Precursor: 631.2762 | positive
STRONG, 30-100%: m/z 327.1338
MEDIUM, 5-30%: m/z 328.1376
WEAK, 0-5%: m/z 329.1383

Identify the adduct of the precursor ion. [2M+Na]+
Formula: C16H20N2O4
Instrument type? Bruker timsTOF Pro 2
Collision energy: 40 eV
CCS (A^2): 242.9
